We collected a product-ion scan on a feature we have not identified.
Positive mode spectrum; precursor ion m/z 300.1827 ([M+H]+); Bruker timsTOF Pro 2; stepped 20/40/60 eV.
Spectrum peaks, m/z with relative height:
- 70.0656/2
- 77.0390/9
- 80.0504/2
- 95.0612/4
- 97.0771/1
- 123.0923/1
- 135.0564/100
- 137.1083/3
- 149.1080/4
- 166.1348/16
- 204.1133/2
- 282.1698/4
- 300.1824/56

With [M+H]+ as the ion type, we get M = 300.1827 - 1.0073 = 299.1754.
Candidates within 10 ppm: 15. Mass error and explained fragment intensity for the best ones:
C13H22FN5O2 -1.1 ppm, 96%
C8H23ClFN9 +1.8 ppm, 83%
C16H21N5O +2.7 ppm, 100%
C14H26N3O2P -2.8 ppm, 96%
C13H25N5OS -8.5 ppm, 96%
The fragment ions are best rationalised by C16H21N5O (delta +2.7 ppm, RDBE 9).
Product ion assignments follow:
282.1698 C16H20N5+, loss of water (H2O)
166.1348 C9H16N3+, loss of C7H6N2O
149.1080 C9H13N2+, loss of C7H9N3O
135.0564 C7H7N2O+, loss of C9H15N3
95.0612 C5H7N2+, loss of C11H15N3O
Pieces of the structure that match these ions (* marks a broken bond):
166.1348 *N1CCCC(c2ccnn2C)C1
149.1080 *CCCC(C*)c1ccnn1C
135.0564 *C(=O)c1n[nH]c2c1CCC2
95.0612 *C(*)c1ccnn1C
Final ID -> N1(C(=O)c2n[nH]c3c2CCC3)CCCC(c2ccnn2C)C1 | C16H21N5O
